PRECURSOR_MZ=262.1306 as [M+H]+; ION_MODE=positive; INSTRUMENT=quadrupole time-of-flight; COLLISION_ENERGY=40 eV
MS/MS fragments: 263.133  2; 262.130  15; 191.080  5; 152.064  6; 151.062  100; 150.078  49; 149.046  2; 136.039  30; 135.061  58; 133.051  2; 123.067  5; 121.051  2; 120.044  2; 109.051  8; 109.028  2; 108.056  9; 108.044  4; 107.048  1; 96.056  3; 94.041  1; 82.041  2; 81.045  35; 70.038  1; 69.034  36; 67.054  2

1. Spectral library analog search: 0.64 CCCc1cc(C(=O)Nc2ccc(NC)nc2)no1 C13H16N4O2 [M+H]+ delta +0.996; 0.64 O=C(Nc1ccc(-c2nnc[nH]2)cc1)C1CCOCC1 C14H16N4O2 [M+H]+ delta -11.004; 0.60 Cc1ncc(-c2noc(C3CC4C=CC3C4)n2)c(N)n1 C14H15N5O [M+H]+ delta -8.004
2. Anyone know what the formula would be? C12H15N5O2
3. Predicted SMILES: CNc1cnc(-c2noc(CC3CCOC3)n2)cn1
